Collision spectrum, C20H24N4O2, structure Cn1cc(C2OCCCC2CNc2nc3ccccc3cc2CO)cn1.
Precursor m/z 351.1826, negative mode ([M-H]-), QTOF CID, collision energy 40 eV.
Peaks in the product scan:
- 81.044 (3) "C4H5N2-",
- 104.052 (6) "C7H6N-",
- 120.084 (2) "C8H10N-",
- 134.062 (5) "C8H8NO-",
- 135.092 (31) "C8H11N2-",
- 136.078 (4) "C8H10NO-",
- 143.061 (99) "C9H7N2-",
- 145.077 (5) "C9H9N2-",
- 147.091 (17),
- 157.077 (8) "C10H9N2-",
- 157.090 (4),
- 163.086 (8) "C9H11N2O-",
- 165.102 (100) "C9H13N2O-",
- 321.173 (93) "C19H21N4O-",
- 322.164 (3)
